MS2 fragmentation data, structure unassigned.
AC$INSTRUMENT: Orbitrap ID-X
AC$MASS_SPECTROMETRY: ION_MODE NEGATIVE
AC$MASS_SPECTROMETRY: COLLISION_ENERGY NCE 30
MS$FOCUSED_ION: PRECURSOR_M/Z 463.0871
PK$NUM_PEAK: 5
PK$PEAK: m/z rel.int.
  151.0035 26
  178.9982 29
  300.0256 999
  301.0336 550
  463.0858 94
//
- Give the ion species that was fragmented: [M-H]-
- What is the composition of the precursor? C21H19O12-
- Annotation, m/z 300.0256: C15H8O7-
- Deduce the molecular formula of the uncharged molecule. C21H20O12
- Biosynthetic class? Shikimates and Phenylpropanoids > Flavonoids > Flavonols
- Which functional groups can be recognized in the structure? phenol, alcohol, glycoside, benzene ring
- Enter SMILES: O=c1c(OC2OC(CO)C(O)C(O)C2O)c(-c2ccc(O)c(O)c2)oc2cc(O)cc(O)c12
- Taxonomic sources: Hypericum perforatum, Malus pumila, Malus domestica, Crataegus monogyna and 1006 more
